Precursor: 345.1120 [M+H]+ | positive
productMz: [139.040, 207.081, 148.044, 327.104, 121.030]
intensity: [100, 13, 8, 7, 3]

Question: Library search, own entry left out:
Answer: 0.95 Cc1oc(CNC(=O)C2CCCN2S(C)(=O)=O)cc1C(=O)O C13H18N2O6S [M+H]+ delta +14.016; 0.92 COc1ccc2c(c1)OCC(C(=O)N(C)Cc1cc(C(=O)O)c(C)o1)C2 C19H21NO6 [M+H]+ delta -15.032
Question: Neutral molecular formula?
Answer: C14H20N2O6S
Question: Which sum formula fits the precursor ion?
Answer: C14H21N2O6S+
Question: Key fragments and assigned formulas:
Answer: 207.081 C7H15N2O3S+; 148.044 C5H10NO2S+; 139.040 C7H7O3+
Question: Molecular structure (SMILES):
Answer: Cc1oc(CN(C)C(=O)C2CCCN2S(C)(=O)=O)cc1C(=O)O
Question: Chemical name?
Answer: 5-{[1-(1-methanesulfonylpyrrolidin-2-yl)-N-methylformamido]methyl}-2-methylfuran-3-carboxylic acid
Question: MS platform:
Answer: Bruker timsTOF Pro 2
Question: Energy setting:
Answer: 20 eV
Question: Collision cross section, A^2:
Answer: 175.6
